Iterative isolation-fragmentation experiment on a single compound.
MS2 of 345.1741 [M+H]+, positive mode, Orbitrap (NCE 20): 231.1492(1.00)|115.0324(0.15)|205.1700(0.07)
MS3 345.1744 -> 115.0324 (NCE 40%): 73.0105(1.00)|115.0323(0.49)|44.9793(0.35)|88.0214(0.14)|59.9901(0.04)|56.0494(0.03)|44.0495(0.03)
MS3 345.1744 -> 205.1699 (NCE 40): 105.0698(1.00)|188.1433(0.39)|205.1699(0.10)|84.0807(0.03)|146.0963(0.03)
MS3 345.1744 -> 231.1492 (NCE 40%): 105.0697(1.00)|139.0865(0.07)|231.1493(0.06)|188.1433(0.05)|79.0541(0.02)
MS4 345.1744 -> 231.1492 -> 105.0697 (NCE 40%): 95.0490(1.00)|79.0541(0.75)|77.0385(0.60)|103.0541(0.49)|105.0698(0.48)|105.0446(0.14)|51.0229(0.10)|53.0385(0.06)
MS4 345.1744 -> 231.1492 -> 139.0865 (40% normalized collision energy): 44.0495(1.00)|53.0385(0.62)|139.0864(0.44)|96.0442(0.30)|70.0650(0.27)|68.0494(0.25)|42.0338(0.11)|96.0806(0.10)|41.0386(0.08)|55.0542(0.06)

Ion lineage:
C18H25N4OS+ -(C14H18N2O)-> C4H7N2S+
C18H25N4OS+ -(C5H4N2OS)-> C13H21N2+
C18H25N4OS+ -(C4H6N2S)-> C14H19N2O+ -(C6H10N2O)-> C8H9+
C18H25N4OS+ -(C4H6N2S)-> C14H19N2O+ -(C7H8)-> C7H11N2O+
What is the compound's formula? C18H24N4OS
SMILES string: Cc1cnc(NC(=O)NC2CCN(CCc3ccccc3)CC2)s1
